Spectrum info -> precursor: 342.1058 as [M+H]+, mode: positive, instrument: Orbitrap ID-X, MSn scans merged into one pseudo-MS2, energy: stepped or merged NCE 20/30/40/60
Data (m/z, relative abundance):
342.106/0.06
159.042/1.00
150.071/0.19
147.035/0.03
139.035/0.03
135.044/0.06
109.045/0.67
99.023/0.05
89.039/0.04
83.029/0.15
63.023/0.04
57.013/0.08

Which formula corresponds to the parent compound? C15H14F3N3O3. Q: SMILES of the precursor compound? CN(Cc1ccccc1C(F)(F)F)C(=O)Cn1cc(C(=O)O)cn1.
